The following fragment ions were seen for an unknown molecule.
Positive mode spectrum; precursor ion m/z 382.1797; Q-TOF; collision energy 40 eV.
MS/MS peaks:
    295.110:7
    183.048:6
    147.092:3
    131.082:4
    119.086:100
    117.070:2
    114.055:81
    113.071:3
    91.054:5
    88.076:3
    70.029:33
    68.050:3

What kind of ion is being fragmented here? [M+H]+. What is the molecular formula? C18H27N3O4S. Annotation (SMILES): Cc1cc(C)c(S(=O)(=O)N2CCN(C(=O)N3CCOCC3)CC2)c(C)c1.
